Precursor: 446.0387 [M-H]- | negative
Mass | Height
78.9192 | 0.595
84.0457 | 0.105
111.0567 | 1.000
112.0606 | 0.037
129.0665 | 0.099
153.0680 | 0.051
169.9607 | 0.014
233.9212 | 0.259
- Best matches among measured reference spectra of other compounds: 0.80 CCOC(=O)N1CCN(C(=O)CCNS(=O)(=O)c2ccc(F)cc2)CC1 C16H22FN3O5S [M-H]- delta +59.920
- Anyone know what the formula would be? C16H22BrN3O5S
- Label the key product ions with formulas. 111.0567 C5H7N2O-, 84.0457 C4H6NO-, 78.9192 Br-
- Proposed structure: CCOC(=O)N1CCN(C(=O)CCNS(=O)(=O)c2ccc(Br)cc2)CC1
- Instrument: Bruker timsTOF Pro 2
- Collision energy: 60 eV
- Collision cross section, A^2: 199.4
